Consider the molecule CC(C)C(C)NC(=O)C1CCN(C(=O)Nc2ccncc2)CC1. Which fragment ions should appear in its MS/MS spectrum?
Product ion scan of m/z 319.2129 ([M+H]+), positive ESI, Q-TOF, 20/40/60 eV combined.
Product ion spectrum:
mz = { 199.1811, 121.0401, 112.0762, 111.0926, 94.0649, 93.0452, 88.1124, 84.0810 };
intensity = { 892, 1000, 426, 23, 47, 32, 27, 174 };
assignment = ["C11H23N2O+", "C6H5N2O+", "C6H10NO+", "C6H11N2+", "C6H8N+", "C5H5N2+", "C5H14N+", "C5H10N+"]
CCS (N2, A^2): 181.4
